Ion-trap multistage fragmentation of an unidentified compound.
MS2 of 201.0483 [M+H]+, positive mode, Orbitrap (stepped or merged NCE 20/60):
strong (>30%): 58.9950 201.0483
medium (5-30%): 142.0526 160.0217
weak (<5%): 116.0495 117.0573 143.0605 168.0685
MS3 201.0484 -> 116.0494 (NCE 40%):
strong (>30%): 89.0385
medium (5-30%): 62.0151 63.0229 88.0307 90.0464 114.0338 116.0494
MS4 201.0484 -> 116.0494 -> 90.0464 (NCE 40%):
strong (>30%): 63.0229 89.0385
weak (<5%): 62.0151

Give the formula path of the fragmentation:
C11H9N2S+ -(C3H3NS)-> C8H6N+ -(CN)-> C7H6+
1. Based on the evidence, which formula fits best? C11H8N2S
2. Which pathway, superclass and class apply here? Alkaloids / Tryptophan alkaloids
3. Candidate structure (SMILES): c1ccc2c(-c3nccs3)c[nH]c2c1
4. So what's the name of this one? Camalexin
